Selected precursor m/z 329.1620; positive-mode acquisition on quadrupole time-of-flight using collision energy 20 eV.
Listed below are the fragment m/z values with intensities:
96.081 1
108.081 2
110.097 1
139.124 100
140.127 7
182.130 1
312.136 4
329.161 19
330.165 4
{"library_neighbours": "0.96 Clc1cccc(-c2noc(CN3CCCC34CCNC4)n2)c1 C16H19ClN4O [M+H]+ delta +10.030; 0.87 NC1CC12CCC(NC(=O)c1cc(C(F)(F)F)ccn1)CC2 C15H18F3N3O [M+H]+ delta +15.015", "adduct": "[M+H]+", "formula": "C17H20N4O3", "neutral_losses": "H3N (ammonia) to 312.136", "groups": "secondary amine; tertiary amine; benzene ring; pyrrolidine", "smiles": "c1cc2c(cc1-c1noc(CN3CCCC34CCNC4)n1)OCO2"}
